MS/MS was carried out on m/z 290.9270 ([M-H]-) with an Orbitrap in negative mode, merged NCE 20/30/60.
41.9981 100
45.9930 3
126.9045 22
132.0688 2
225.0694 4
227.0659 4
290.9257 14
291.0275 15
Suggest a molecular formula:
C7H5IN2O3
Interpreted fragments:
126.9045 I-, 41.9981 CNO-
Sum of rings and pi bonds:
6
Is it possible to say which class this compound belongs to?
Benzoic acids and derivatives
SMILES:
C(N)(=O)c1ccc(I)c([N+](=O)[O-])c1
What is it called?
4-Iodo-3-nitrobenzamide
